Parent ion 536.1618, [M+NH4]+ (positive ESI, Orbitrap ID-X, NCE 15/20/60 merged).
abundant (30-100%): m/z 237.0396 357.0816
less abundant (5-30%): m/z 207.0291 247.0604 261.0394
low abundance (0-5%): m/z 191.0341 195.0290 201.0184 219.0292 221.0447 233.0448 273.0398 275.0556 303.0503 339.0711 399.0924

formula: C21H26O15
rdbe: 9
class: Coumarins and derivatives / Coumarin glycosides
smiles: O=c1ccc2c(O)c(C3OC(CO)C(O)C(O)C3O)c(O)c(OC3OC(CO)C(O)C(O)C3O)c2o1
